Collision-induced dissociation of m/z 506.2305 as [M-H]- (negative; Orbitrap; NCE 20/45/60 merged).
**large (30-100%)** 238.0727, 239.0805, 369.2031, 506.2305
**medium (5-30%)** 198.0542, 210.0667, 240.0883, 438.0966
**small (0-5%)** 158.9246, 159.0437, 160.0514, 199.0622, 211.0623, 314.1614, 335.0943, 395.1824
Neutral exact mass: 507.2394. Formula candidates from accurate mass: C18H31F6N7O3 (-2.9 ppm), C26H30FN7O3 (-3.2 ppm), C34H34FNS (-3.6 ppm); 117 CHNOPSFCl formulas within 5 ppm. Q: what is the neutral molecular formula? C26H30FN7O3. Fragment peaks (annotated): 395.1824 C20H23N6O3-; 369.2031 C19H25N6O2-; 240.0883 C12H10N5O-; 238.0727 C12H8N5O-. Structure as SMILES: CCN(CCO)CCCOc1ccc2c(Nc3cc(CC(=O)Nc4cccc(F)c4)[nH]n3)ncnc2c1. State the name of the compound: barasertib-HQPA.
